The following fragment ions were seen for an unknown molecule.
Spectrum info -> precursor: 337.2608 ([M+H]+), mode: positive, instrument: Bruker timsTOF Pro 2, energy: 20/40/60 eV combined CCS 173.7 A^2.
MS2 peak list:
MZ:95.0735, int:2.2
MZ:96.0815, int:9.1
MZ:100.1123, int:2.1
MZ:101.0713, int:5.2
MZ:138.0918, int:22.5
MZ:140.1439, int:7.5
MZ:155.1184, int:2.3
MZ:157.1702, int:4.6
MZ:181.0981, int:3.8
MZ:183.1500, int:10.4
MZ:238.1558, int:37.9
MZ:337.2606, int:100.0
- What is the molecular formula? C18H32N4O2
- What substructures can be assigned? tertiary amine; urea; piperidine
- Give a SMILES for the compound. C(C)(CNC(=O)NCC(C)N1CCC(C)CC1)c1c(C)noc1C
